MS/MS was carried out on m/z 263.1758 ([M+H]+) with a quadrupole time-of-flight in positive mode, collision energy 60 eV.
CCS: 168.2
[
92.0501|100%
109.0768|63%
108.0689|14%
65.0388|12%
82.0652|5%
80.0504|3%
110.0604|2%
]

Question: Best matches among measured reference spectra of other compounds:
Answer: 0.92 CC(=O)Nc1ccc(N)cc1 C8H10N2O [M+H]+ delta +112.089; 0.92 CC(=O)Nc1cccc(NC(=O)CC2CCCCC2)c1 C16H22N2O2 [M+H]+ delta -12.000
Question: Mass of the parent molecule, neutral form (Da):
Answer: 262.1681
Question: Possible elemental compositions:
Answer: C8H22N8S (-1.1 ppm), C15H22N2O2 (+1.5 ppm), C8H19FN8O (+7.4 ppm); 7 CHNOPSFCl formulas within 10 ppm
Question: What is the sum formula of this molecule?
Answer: C15H22N2O2
Question: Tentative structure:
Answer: CC(C)C(=O)Nc1cccc(NC(=O)CCCC)c1
